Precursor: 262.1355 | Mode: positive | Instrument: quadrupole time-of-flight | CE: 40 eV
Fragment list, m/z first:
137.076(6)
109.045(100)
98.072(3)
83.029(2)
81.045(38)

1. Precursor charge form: [M+H]+
2. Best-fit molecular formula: C14H16FN3O
3. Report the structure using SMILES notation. CCC(C(=O)NCc1ncc[nH]1)c1ccc(F)cc1
4. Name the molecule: 2-(4-fluorophenyl)-N-[(1H-imidazol-2-yl)methyl]butanamide
